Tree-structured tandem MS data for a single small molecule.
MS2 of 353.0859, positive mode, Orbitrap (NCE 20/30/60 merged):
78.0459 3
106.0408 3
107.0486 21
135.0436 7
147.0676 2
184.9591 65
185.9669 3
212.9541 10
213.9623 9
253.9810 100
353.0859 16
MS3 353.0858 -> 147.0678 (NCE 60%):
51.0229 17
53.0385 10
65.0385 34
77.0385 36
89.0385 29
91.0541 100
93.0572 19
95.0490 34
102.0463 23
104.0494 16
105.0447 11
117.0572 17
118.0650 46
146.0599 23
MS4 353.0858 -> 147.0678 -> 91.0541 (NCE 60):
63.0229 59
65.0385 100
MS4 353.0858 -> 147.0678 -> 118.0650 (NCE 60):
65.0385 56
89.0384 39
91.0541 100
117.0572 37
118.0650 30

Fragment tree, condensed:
C16H22BrN2O2+ -(C7H13BrNO)-> C9H9NO+ -(CHO)-> C8H8N+
{"adduct": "[M+H]+", "formula": "C16H21BrN2O2", "smiles": "COc1cc(CNC2CCCCC2)cc(Br)c1OCC#N", "name": "{2-bromo-4-[(cyclohexylamino)methyl]-6-methoxyphenoxy}acetonitrile"}
